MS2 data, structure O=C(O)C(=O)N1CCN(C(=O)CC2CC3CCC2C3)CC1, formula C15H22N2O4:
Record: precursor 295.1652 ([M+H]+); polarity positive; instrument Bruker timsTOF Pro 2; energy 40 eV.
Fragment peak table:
mass: 67.055,81.071,85.076,87.092,93.071,95.086,109.102,113.072,115.087,137.097
Int.: 7,9,2,100,3,52,56,2,20,2
label: C5H7+,C6H9+,C4H9N2+,C4H11N2+,C7H9+,C7H11+,C8H13+,C5H9N2O+,C5H11N2O+,C9H13O+
Ion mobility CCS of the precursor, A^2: 174.3
